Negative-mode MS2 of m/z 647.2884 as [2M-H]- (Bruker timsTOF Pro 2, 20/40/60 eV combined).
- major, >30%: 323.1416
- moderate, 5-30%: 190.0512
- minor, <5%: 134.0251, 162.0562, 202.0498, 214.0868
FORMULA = C19H20N2O3
FRAGMENTS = 323.1416 C19H19N2O3-; 190.0512 C10H8NO3-; 134.0251 C7H4NO2-
SMILES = C1(=O)CC(C(=O)Nc2ccc(O)cc2)CN1c1ccc(CC)cc1
